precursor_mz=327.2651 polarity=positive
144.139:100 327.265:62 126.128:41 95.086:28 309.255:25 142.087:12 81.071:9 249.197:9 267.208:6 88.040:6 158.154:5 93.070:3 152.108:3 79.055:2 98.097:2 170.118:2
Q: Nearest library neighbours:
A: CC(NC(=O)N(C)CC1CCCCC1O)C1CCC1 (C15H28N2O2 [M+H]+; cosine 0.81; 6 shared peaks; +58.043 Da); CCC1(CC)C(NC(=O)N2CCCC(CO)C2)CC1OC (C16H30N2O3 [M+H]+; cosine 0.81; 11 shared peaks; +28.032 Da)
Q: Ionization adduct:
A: [M+H]+
Q: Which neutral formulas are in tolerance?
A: C18H34N2O3 (+2.7 ppm), C18H34F4 (-5.6 ppm), C11H31FN8O2 (+7.4 ppm); 6 CHNOPSFCl formulas within 10 ppm
Q: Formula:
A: C18H34N2O3
Q: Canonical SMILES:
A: CC(C)OC1CCC(NC(=O)N(C)CC2CCCCC2O)CC1
Q: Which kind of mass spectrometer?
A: Bruker timsTOF Pro 2
Q: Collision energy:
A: 20/40/60 eV combined
Q: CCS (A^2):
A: 185.8
